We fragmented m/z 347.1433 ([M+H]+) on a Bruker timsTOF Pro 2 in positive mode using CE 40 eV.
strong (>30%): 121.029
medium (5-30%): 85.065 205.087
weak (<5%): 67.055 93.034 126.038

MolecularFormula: C18H22N2O3S. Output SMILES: Cc1nc(CCNC(=O)c2ccc(OCC3CCCO3)cc2)cs1. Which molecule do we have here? N-[2-(2-methyl-1,3-thiazol-4-yl)ethyl]-4-[(oxolan-2-yl)methoxy]benzamide.
